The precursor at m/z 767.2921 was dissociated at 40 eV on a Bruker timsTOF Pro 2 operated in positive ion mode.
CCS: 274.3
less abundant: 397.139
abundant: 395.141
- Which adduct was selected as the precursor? [2M+Na]+
- Which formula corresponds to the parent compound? C20H24N2O3S
